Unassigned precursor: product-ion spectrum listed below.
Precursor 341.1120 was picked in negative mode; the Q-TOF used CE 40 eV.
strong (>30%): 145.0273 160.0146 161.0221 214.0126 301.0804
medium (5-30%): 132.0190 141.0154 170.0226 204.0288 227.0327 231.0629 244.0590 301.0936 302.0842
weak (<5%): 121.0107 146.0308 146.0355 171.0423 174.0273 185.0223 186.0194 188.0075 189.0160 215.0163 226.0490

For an [M-H]- ion, the uncharged species has mass 341.1120 + 1.0073 = 342.1193 Da.
formula_candidates=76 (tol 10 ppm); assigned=C16H17F3N2O3; error=+0.4 ppm; rdbe=8
Candidate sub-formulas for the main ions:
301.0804 C13H12F3N2O3-, loss of C3H4
244.0590 C11H9F3NO2-, loss of C5H7NO
214.0126 C9H3F3NO2-, loss of C7H13NO
170.0226 C8H3F3N-, loss of C8H13NO3
161.0221 C7H4F3O-, loss of C9H12N2O2
160.0146 C7H3F3O-, loss of C9H13N2O2
145.0273 C7H4F3-, loss of C9H12N2O3
141.0154 C7H3F2O-, loss of C9H13FN2O2
132.0190 C6H3F3-, loss of C10H13N2O3
Likely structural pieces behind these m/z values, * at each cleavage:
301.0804 *Oc1ccc(C(F)(F)F)cc1C(=O)NC1CCC(=O)NC1
244.0590 *NC(=O)c1cc(C(F)(F)F)ccc1OCC=C
214.0126 *COc1ccc(C(F)(F)F)cc1C(=O)N*
161.0221 *Oc1ccc(C(F)(F)F)cc1*
Candidate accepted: O=C1CCC(NC(=O)c2cc(C(F)(F)F)ccc2OCC=C)CN1, C16H17F3N2O3.
